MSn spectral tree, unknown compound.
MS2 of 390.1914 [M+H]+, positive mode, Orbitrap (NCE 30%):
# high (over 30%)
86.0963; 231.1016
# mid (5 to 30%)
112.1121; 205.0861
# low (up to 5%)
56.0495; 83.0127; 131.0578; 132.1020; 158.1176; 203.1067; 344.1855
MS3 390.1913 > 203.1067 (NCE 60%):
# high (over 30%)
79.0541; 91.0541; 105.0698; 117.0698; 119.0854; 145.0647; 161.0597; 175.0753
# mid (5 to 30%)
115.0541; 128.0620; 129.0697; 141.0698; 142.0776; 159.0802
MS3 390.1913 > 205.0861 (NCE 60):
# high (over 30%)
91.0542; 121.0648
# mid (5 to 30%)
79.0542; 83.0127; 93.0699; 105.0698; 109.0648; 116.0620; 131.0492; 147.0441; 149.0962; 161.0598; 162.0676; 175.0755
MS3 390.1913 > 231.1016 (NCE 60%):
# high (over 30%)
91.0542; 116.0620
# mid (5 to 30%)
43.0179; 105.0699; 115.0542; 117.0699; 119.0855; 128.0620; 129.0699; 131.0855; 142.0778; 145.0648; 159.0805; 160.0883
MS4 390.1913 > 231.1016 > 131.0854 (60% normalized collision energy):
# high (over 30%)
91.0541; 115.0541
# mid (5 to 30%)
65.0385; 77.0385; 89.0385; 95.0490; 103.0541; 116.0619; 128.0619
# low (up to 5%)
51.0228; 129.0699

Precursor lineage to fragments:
C21H28NO6+ -(C8H13NO4)-> C13H15O2+
C21H28NO6+ -(C9H15NO3)-> C12H13O3+
C21H28NO6+ -(C7H13NO3)-> C14H15O3+ -(C4H4O3)-> C10H11+
- Deduce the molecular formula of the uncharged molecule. C21H27NO6
- Give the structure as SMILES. Cc1c(C)c2ccc(OC(C)C(=O)NC(CC(C)C)C(=O)O)c(C)c2oc1=O
